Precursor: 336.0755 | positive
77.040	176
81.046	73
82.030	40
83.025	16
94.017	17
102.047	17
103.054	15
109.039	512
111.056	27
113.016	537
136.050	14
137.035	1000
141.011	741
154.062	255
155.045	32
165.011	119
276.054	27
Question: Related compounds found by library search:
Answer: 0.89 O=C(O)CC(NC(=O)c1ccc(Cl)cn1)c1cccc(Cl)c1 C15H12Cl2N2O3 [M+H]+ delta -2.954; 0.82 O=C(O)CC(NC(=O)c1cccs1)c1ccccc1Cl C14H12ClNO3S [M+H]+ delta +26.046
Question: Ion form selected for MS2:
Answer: [M+H]+
Question: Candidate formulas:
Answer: C15H14ClN3O4 (+2.8 ppm), C7H19Cl2N7O2S (-4.7 ppm), C10H11F6N3O3 (-6.7 ppm), C16H9N5O4 (+8.3 ppm); 88 CHNOPSFCl formulas within 10 ppm
Question: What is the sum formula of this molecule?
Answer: C15H14ClN3O4
Question: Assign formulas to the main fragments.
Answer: 154.062 C6H8N3O2+; 137.035 C6H5N2O2+; 113.016 C6H6Cl+; 109.039 C5H5N2O+; 77.040 C6H5+
Question: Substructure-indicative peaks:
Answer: 77.040 = phenyl
Question: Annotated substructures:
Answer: carboxylic acid; amide; methoxy; benzene ring; aryl chloride
Question: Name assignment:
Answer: 3-(3-chlorophenyl)-3-[(6-methoxypyridazin-3-yl)formamido]propanoic acid
Question: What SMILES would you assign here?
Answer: COc1ccc(C(=O)NC(CC(=O)O)c2cccc(Cl)c2)nn1
Question: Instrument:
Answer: Bruker timsTOF Pro 2
Question: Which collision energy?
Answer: 40 eV
Question: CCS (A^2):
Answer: 179.1
